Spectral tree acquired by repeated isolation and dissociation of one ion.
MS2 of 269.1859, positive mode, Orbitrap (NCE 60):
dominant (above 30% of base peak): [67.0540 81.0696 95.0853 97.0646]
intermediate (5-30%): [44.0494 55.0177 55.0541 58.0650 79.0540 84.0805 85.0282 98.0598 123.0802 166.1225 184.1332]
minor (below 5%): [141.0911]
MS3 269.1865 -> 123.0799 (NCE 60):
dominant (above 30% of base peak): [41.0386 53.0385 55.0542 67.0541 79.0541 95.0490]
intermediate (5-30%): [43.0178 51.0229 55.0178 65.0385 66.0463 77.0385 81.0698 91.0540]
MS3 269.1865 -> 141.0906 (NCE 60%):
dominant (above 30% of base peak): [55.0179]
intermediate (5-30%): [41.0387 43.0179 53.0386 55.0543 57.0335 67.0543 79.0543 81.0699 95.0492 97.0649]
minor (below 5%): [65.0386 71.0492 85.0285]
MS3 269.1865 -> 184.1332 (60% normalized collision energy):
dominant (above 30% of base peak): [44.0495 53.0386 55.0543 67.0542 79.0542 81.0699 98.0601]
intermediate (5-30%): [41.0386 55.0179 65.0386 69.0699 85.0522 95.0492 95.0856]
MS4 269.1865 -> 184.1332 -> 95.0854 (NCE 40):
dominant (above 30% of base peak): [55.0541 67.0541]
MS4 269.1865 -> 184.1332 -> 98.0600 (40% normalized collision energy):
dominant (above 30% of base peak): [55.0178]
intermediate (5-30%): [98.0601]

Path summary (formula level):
C14H25N2O3+ -(C6H14N2O2)-> C8H11O+
C14H25N2O3+ -(C6H12N2O)-> C8H13O2+
C14H25N2O3+ -(C4H7NO)-> C10H18NO2+ -(C3H7NO2)-> C7H11+
C14H25N2O3+ -(C4H7NO)-> C10H18NO2+ -(C5H10O)-> C5H8NO+
adduct: [M+H]+
formula: C14H24N2O3
smiles: C(=O)(CCC1CCCCO1)N1CCNC(=O)C1CC
